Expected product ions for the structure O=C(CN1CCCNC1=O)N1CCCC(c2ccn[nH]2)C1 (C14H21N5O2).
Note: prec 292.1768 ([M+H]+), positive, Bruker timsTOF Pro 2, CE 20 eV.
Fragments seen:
|| m/z (Th) || norm. int. ||
|| 113.0716 || 14 ||
|| 141.0666 || 31 ||
|| 152.1193 || 100 ||
